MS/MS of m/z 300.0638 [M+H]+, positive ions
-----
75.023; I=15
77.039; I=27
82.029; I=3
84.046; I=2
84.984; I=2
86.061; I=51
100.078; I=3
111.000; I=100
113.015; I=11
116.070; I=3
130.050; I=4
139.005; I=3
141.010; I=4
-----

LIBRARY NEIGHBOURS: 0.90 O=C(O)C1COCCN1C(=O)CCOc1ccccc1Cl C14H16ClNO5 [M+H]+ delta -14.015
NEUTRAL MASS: 299.0561
FORMULA: C13H14ClNO5
DIAGNOSTIC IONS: 100.078 = methylene-morpholinium, 77.039 = phenyl
GROUPS: carboxylic acid; amide; benzene ring; morpholine; aryl chloride
SMILES: O=C(O)C1CN(C(=O)COc2ccccc2Cl)CCO1
INSTRUMENT: Bruker timsTOF Pro 2
COLLISION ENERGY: 60 eV
CCS: 162.8
